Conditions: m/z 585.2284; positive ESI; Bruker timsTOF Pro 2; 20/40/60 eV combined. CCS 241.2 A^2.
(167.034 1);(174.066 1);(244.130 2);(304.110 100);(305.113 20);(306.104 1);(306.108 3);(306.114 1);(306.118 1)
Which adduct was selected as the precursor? [2M+Na]+. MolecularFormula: C13H19N3O2S. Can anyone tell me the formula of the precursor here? C26H38N6NaO4S2+. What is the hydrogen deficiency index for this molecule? 6. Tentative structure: CCCc1cc(O)nc(SC2CCCCNC2=O)n1.
